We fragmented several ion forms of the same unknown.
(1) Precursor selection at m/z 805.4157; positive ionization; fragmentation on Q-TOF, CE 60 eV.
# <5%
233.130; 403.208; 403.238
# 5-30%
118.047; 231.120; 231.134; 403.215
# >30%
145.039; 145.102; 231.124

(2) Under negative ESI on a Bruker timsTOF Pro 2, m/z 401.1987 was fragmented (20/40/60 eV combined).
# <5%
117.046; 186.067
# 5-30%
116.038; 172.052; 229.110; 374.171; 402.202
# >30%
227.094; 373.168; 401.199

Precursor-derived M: 402.2042 from 805.4157 as [2M+H]+, 402.2060 from 401.1987 as [M-H]-.
Q: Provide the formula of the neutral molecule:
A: C24H26N4O2
Q: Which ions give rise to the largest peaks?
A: from the [2M+H]+ precursor, 231.124 C12H15N4O+, 145.102 C11H13+, 145.039 C8H5N2O+
Q: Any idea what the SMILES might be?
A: Cc1ccccc1C1(C(=O)N2CCN(C(=O)c3ccc4[nH]cnc4c3)CC2)CCC1
Q: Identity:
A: 5-{4-[1-(2-methylphenyl)cyclobutanecarbonyl]piperazine-1-carbonyl}-1H-1,3-benzodiazole
